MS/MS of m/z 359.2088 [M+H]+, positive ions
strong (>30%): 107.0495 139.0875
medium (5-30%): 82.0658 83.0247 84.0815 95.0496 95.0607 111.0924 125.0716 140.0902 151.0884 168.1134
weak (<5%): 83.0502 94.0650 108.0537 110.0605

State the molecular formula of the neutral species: C19H26N4O3. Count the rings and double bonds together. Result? 9. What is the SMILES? Cc1noc(C2CCCN(C(=O)NC(C)CCc3ccc(O)cc3)C2)n1. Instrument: Bruker timsTOF Pro 2. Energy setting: 60 eV. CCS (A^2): 179.7.
